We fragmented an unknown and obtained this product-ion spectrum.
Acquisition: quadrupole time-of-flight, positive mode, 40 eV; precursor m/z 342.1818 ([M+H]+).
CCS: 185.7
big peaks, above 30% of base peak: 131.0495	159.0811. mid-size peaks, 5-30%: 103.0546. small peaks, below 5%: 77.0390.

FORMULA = C19H23N3O3
SMILES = Cc1noc(C2C(C)OCCN2C(=O)c2ccc(C3CCC3)cc2)n1
NAME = (2R,3S)-4-(4-cyclobutylbenzoyl)-2-methyl-3-(3-methyl-1,2,4-oxadiazol-5-yl)morpholine
